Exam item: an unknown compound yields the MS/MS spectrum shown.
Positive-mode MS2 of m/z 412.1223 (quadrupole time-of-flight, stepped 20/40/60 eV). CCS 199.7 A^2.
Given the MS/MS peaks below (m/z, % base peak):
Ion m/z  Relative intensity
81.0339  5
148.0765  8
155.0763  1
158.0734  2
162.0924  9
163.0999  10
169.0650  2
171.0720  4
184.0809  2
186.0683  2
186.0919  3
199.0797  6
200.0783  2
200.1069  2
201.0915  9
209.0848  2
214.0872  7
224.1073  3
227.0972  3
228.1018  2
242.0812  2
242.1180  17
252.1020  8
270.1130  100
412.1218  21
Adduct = [M+H]+
Formula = C22H21NO5S
Smiles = c1ccccc1S(=O)(=O)Cc1ccc(C(=O)N2CCCc3cc(OC)ccc32)o1
